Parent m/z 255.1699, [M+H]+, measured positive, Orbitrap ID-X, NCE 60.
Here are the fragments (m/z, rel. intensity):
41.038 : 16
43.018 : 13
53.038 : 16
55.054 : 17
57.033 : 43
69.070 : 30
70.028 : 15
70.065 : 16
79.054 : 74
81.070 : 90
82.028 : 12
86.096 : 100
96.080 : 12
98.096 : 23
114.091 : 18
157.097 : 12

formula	C13H22N2O3
smiles	CCC1(CC)NC(=O)N(CC2CCCOC2)C1=O
